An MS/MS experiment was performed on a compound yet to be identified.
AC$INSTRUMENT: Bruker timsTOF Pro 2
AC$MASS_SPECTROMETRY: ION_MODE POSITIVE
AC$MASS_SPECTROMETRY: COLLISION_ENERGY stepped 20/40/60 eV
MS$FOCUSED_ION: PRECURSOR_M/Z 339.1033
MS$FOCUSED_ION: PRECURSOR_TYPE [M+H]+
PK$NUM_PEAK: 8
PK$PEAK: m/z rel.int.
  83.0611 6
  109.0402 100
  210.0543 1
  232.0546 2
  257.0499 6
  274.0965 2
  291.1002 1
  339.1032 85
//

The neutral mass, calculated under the [M+H]+ assumption, is 339.1033 - 1.0073 = 338.0960 Da.
The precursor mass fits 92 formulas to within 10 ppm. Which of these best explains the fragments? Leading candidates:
C11H9F3N10 -1.0 ppm, 100%
C17H20Cl2N2O +2.2 ppm, 100%
C16H14N6OS +3.1 ppm, 100%
Fragment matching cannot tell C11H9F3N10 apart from C16H14N6OS; the correct formula is C16H14N6OS (+3.1 ppm, RDBE 13).
Consistent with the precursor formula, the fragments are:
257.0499 C12H9N4OS+, loss of C4H6N2
109.0402 C5H5N2O+, loss of C11H10N4S
83.0611 C4H7N2+, loss of C12H8N4OS
Fragment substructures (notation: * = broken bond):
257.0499 *C(=O)Nc1c(C#N)c(SC)nn1-c1ccccc1
109.0402 *C(=O)c1ccnn1C
83.0611 *c1ccnn1C
Record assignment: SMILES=CSc1nn(-c2ccccc2)c(NC(=O)c2ccnn2C)c1C#N; formula=C16H14N6OS
